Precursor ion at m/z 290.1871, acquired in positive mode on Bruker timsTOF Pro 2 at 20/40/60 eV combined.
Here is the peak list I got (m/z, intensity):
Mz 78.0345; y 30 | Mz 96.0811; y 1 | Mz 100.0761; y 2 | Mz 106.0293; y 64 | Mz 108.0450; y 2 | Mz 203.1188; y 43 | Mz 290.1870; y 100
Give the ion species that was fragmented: [M+H]+. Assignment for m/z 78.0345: C5H4N+. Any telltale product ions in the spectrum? 100.0761 = methylene-morpholinium. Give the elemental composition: C16H23N3O2. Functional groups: amide; tertiary amine; pyridine; piperidine; morpholine. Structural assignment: O=C(c1cccnc1)N1CCC(CN2CCOCC2)CC1.
